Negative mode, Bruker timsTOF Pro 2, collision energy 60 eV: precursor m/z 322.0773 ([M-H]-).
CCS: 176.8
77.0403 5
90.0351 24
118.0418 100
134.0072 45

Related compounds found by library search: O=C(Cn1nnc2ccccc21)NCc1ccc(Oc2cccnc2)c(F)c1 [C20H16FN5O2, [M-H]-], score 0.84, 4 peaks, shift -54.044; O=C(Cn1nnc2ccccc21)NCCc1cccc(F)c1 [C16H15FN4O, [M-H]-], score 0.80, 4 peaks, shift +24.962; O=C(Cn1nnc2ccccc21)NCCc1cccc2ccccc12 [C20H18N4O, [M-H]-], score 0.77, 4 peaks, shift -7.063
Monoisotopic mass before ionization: 323.0841
Suggest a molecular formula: C16H13N5OS
Product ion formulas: 134.0072 C7H4NS-; 118.0418 C6H4N3-
Please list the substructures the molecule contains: amide; benzene ring; thiazole
Predicted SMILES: O=C(Cn1nnc2ccccc21)NCc1nc2ccccc2s1
